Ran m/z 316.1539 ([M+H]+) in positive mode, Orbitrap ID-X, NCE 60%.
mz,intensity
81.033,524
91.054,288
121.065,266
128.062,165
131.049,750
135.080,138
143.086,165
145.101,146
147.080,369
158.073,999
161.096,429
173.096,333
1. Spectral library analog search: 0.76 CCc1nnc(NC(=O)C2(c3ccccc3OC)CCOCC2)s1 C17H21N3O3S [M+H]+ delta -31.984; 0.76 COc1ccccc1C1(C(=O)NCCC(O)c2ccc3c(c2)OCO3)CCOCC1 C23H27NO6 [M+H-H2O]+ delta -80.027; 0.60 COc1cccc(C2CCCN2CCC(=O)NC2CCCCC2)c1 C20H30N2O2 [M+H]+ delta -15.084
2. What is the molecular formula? C18H21NO4
3. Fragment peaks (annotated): 158.073 C11H10O+; 131.049 C9H7O+; 81.033 C5H5O+
4. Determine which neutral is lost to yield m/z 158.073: C7H12NO3
5. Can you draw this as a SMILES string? COc1ccccc1C1(C(=O)NCc2ccco2)CCOCC1
